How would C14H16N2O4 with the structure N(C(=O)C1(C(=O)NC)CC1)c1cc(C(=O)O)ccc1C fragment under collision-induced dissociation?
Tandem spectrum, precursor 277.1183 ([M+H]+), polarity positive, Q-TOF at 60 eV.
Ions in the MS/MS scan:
69.0330  17 = C4H5O+
77.0390  100 = C6H5+
79.0547  53 = C6H7+
91.0542  19 = C7H7+
104.0499  24 = C7H6N+
106.0658  48 = C7H8N+
107.0494  35 = C7H7O+
115.0547  16
127.0549  38
144.0817  14 = C10H10N+
154.0664  39 = C11H8N+
182.0599  16 = C12H8NO+
